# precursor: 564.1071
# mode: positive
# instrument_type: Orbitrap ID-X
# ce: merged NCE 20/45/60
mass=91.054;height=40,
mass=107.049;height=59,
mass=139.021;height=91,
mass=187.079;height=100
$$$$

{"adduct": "[M+H]+", "formula": "C25H20F7NO4S", "precursor_ion": "C25H21F7NO4S+", "class": "Benzene and substituted derivatives / Biphenyls and derivatives", "smiles": "FC(F)(F)C(O)(c1ccc(-c2ccc(NC(=O)Cc3ccc(S(=O)(=O)CC)cc3)cc2)c(F)c1)C(F)(F)F"}
